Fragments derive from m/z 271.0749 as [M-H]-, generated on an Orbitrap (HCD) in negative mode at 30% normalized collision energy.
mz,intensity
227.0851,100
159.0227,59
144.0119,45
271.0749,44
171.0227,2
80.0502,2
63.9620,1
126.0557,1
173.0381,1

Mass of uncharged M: 272.0831. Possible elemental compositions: C9H18FO6P (-1.2 ppm), C11H16N2O4S (-3.3 ppm), C9H10F2N6O2 (-4.2 ppm), C7H9F5N6 (+4.7 ppm); 19 CHNOPSFCl formulas within 5 ppm. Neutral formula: C11H16N2O4S. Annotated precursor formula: C11H15N2O4S-. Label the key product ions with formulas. 227.0851 C10H15N2O2S-, 159.0227 C5H7N2O2S-, 144.0119 C5H6NO2S-. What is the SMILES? Cn1ccc(S(=O)(=O)N2CCC(C(=O)O)CC2)c1.
